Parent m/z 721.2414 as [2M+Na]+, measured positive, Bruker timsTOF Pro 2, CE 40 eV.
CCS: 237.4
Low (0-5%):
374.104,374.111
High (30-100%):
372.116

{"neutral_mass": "349.1260", "formula": "C17H20FN3O2S", "precursor_ion": "C34H40F2N6NaO4S2+"}
